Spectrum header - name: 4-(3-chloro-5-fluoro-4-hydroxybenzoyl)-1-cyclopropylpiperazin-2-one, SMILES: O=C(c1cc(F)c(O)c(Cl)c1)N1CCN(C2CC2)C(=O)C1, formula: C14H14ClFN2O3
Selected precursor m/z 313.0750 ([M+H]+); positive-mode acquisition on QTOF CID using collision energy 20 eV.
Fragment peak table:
HIGH, 30-100%:
216.0224,172.9803,285.0803,256.0537,112.0998,113.1074
MID, 5-30%:
141.1024,313.0755
